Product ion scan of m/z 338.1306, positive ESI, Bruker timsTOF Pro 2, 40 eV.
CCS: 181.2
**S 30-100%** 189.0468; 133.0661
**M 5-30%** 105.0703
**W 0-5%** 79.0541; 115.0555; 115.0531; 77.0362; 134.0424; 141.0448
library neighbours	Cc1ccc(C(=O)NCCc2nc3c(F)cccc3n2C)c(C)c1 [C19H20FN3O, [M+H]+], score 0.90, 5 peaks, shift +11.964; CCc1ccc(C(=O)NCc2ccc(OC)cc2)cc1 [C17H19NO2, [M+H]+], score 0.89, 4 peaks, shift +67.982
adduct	[M+H]+
formula	C19H16FN3O2
name	1-(4-fluorophenyl)-N-(2-hydroxy-2,3-dihydro-1H-inden-1-yl)-1H-pyrazole-3-carboxamide
smiles	O=C(NC1c2ccccc2CC1O)c1ccn(-c2ccc(F)cc2)n1
